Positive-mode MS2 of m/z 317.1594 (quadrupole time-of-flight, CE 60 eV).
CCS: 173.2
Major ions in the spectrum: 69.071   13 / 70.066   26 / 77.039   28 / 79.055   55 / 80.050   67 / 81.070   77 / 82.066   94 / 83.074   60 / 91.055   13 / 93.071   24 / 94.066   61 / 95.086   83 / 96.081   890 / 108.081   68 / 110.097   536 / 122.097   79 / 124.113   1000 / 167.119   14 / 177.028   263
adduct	[M+H]+
formula	C14H19F3N4O
groups	amide, tertiary amine, pyrrolidine, pyrazole, trifluoromethyl
smiles	FC(F)(F)c1cc(C(=O)NCC23CCCN2CCC3)n(C)n1
